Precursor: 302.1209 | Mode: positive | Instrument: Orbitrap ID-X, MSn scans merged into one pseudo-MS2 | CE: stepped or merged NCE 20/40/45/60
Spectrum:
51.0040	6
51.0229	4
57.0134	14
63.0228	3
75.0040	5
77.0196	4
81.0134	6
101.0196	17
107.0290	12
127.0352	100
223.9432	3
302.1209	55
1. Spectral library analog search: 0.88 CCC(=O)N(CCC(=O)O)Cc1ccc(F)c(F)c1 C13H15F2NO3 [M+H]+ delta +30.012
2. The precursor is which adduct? [M+H]+
3. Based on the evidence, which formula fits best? C15H13F2N5
4. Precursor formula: C15H14F2N5+
5. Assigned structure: Fc1cccc(F)c1CNc1ncnc2c1ncn2C1CC1
6. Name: 9-cyclopropyl-N-[(2,6-difluorophenyl)methyl]-9H-purin-6-amine
